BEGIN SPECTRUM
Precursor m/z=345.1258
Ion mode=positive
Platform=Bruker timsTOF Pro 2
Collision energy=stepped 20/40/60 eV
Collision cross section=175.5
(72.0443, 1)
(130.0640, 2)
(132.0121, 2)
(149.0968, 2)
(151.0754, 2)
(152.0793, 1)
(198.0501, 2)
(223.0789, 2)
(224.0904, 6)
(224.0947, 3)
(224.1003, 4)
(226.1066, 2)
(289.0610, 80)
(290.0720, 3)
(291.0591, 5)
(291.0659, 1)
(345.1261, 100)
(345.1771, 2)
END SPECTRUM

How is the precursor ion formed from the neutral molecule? [M+Na]+. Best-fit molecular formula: C16H22N2O3S. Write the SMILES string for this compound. CC(C)(C)S(=O)(=O)CCNC(=O)Cc1c[nH]c2ccccc12.
